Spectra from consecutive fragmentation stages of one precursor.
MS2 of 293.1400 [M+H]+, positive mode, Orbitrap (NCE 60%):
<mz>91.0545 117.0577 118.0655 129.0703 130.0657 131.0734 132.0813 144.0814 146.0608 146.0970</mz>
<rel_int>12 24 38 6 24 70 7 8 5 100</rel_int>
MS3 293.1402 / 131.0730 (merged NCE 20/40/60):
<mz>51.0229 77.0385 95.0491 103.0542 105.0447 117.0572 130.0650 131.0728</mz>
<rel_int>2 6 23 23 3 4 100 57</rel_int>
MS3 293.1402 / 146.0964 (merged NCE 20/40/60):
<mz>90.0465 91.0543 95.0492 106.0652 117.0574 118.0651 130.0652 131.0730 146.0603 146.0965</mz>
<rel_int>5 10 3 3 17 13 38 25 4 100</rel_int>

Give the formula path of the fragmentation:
C17H17N4O+, minus C8H8N3O gives C9H9N+
C17H17N4O+, minus C7H5N3O gives C10H12N+
formula	C17H16N4O
smiles	CC1Cc2ccccc2N1C(=O)Cn1nnc2ccccc21
